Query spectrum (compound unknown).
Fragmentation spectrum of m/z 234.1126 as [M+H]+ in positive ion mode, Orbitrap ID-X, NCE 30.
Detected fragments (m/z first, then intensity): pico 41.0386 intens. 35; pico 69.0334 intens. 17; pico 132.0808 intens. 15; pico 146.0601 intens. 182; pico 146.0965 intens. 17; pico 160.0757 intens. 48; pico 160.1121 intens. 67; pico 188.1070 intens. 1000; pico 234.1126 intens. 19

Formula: C13H15NO3
Smiles: Cc1ccc(N2CCC(C(=O)O)C2=O)cc1C
Name: 1-(3,4-dimethylphenyl)-2-oxopyrrolidine-3-carboxylic acid
